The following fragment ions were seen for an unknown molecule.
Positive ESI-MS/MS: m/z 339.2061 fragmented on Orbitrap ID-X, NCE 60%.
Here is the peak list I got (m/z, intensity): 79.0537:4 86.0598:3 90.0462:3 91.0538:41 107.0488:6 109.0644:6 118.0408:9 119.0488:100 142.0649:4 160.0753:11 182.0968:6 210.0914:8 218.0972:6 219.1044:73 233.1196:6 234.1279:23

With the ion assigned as [M+H]+, the free molecule has mass 339.2061 - 1.0073 = 338.1988.
Candidate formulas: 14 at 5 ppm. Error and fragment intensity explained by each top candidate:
C13H30N4O4S +0.1 ppm, 40%
C11H24F2N8O2 -0.6 ppm, 43%
C21H26N2O2 -1.8 ppm, 98%
C14H23FN8O +2.8 ppm, 98%
Candidate C21H26N2O2 preferred (-1.8 ppm, RDBE 10); candidates such as C14H23FN8O achieve the same coverage only with more heteroatom kinds.
Breaking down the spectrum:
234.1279 C17H16N+, loss of C4H11NO2
219.1044 C16H13N+, loss of C5H14NO2
160.0753 C10H10NO+, loss of C11H17NO
119.0488 C8H7O+, loss of C13H20N2O
91.0538 C7H7+, loss of C14H20N2O2; benzyl/tropylium
Substructures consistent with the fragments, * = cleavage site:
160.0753 *C(=O)Nc1ccccc1C(C)C
119.0488 *Cc1ccc(C(*)=O)cc1
91.0538 *Cc1ccc(*)cc1
Identified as CC(C)c1ccccc1NC(=O)c1ccc(CN2CCOCC2)cc1 (molecular formula C21H26N2O2).
